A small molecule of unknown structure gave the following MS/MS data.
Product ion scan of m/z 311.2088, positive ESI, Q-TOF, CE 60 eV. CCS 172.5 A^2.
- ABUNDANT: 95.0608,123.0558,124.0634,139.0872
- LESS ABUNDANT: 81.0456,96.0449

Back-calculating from [M+H]+, 311.2088 - 1.0073 yields a neutral mass of 310.2015 Da.
formula_candidates=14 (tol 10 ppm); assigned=C15H26N4O3; error=+3.3 ppm; rdbe=5
Key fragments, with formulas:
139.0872 C7H11N2O+, loss of C8H16N2O2
124.0634 C6H8N2O+, loss of C9H19N2O2
123.0558 C6H7N2O+, loss of C9H20N2O2
95.0608 C5H7N2+, loss of C10H20N2O3
81.0456 C4H5N2+, loss of C11H22N2O3
Which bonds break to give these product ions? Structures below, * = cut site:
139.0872 *Cc1c(C)nn(C)c1OC
124.0634 *c1c(C)nn(C)c1OC
123.0558 *c1c(C)nn(C)c1OC
95.0608 *c1c(C)nn(C)c1*
Hence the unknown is CNC(=O)CC1(O)CCCN(Cc2c(C)nn(C)c2OC)C1, corresponding to C15H26N4O3.
